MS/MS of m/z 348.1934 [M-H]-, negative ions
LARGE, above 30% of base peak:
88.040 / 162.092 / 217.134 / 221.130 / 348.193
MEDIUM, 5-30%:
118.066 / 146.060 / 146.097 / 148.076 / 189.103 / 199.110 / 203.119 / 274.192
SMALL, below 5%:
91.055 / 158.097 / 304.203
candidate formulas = C18H27N3O4 (+1.5 ppm), C17H32ClNO4 (-3.8 ppm), C16H26F3N3O2 (+8.5 ppm); 28 CHNOPSFCl formulas within 10 ppm
formula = C18H27N3O4
rdbe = 7
smiles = Cc1cccc(CNC(=O)CN2CCOC(CN(C)CC(=O)O)C2)c1
instrument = Bruker timsTOF Pro 2
collision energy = 40 eV
ccs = 181.3
